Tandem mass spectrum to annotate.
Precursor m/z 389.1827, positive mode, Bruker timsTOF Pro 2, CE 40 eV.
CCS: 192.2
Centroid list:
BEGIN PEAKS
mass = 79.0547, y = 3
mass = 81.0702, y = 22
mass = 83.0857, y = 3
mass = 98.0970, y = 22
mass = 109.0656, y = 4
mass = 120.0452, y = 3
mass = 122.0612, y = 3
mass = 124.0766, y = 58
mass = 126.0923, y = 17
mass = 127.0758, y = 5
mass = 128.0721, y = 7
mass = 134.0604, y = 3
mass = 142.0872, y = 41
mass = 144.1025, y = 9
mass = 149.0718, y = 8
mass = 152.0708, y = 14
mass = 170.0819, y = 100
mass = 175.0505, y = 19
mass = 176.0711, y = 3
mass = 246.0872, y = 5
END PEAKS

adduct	[M+H]+
formula	C19H24N4O5
name	1-({1-[3-(2-methoxyphenyl)-1,2,4-oxadiazol-5-yl]ethyl}carbamoyl)-3-methylpiperidine-4-carboxylic acid
smiles	COc1ccccc1-c1noc(C(C)NC(=O)N2CCC(C(=O)O)C(C)C2)n1
